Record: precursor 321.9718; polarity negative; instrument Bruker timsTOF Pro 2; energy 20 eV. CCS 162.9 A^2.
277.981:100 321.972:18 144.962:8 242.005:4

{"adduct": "[M-H]-", "candidate_formulas": "C11H11Cl2NO4S (+1.5 ppm), C12H4Cl2FN5O (+4.3 ppm), C11H5ClF3NO5 (-5.4 ppm), C12H3F2N3O4S (-6.7 ppm), C10H2FN5O5S (+9.3 ppm); 78 CHNOPSFCl formulas within 10 ppm", "formula": "C11H11Cl2NO4S", "fragments": "277.981 C10H10Cl2NO2S-; 242.005 C10H9ClNO2S-; 144.962 C6H3Cl2-", "neutral_losses": "CO2 (carbon dioxide) to 277.981", "groups": "carboxylic acid; sulfonamide; benzene ring; pyrrolidine; aryl chloride", "smiles": "O=C(O)C1CCN(S(=O)(=O)c2c(Cl)cccc2Cl)C1", "name": "1-(2,6-dichlorobenzenesulfonyl)pyrrolidine-3-carboxylic acid"}
